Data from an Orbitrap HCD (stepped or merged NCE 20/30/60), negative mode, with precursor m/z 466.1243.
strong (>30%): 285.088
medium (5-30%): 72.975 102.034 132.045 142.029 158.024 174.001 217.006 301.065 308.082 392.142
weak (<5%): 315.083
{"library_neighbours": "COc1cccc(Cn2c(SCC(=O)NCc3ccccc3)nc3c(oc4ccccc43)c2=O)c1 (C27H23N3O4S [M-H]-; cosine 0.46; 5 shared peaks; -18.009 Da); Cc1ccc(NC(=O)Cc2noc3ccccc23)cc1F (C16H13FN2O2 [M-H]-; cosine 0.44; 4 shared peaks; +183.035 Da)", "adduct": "[M-H]-", "formula": "C24H22FN3O4S", "fragments": "301.065 C15H13N2O3S-; 102.034 C7H4N-; 72.975 C2HOS-", "smiles": "c1ccc2c(c1)oc1c(=O)n(CC3CCCO3)c(SCC(=O)NCc3ccc(F)cc3)nc12"}
